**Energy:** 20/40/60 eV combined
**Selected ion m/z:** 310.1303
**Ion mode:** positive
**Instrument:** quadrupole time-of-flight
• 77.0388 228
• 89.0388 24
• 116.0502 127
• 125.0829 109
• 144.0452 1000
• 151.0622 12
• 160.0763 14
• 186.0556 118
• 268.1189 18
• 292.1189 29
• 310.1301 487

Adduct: [M+H]+
Neutral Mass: 309.1226
Fragments: 186.0556 C11H8NO2+; 144.0452 C9H6NO+; 125.0829 C5H9N4+; 116.0502 C8H6N+; 77.0388 C6H5+
Formula: C16H15N5O2
Groups: amide, benzene ring
Smiles: o1nc(-c2ccccc2)c(C(=O)Nc2nncn2C2CC2)c1C
